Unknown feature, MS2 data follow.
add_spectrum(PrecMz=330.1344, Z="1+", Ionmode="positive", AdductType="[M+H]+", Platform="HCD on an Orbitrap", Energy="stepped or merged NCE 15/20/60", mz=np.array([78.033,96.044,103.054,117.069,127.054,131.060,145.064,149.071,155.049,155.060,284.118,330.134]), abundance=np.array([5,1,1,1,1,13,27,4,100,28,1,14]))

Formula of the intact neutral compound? C19H15N5O. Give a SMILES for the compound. O=C(NCc1cn(-c2cccnc2)nn1)c1cccc2ccccc12.
